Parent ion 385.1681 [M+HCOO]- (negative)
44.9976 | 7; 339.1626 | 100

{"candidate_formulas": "C19H21FN4O (-0.1 ppm), C9H19F3N10O (+1.1 ppm), C16H30F2OS2 (-2.1 ppm), C15H30Cl2N2O2 (+4.3 ppm); 23 CHNOPSFCl formulas within 5 ppm", "formula": "C19H21FN4O", "smiles": "Cn1nc(-c2ccc(F)cc2)cc1C(=O)NCC#CCN1CCCC1", "instrument": "Orbitrap ID-X", "collision_energy": "15% (normalized)"}
